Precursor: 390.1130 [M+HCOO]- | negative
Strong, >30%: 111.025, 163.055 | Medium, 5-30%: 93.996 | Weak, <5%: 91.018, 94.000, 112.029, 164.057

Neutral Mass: 345.1159
Formula: C14H20FN3O4S
Groups: sulfonamide; urea; benzene ring; piperazine; aryl fluoride
Smiles: C1CN(C(=O)NCCOc2ccc(F)cc2)CCN1S(C)(=O)=O
Instrument: Bruker timsTOF Pro 2
Collision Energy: 40 eV
Ccs: 188.2
